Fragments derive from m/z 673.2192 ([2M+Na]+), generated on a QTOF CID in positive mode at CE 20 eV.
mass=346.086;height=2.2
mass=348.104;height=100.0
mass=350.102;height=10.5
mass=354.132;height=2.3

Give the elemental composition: C16H20FNO3S.
